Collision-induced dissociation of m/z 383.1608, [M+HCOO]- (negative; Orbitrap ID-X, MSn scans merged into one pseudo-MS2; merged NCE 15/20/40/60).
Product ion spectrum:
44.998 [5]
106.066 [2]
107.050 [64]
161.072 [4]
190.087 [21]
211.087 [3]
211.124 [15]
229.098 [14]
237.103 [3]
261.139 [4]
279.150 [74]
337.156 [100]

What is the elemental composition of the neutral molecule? C20H22N2O3. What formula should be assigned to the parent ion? C21H23N2O5-. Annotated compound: N-(2-methyl-5-{[(2-methylphenoxy)acetyl]amino}phenyl)cyclopropanecarboxamide. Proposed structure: C(=O)(Nc1cc(NC(=O)COc2ccccc2C)ccc1C)C1CC1.
